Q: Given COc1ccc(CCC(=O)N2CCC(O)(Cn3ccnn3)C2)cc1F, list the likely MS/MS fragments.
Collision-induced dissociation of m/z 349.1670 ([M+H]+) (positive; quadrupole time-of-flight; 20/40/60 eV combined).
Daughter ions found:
<70.0654, 2> C4H8N+,<77.0393, 5>,<82.0658, 22> C5H8N+,<96.0371, 3> C6H5F+,<100.0763, 34> C5H10NO+,<105.0342, 7>,<109.0454, 3> C7H6F+,<139.0564, 98> C8H8FO+,<141.1030, 7>,<153.0721, 2> C9H10FO+,<169.1094, 100>,<250.1237, 5> C14H17FNO2+,<266.1194, 4> C14H17FNO3+,<321.1606, 4>,<349.1678, 64> C17H22FN4O3+
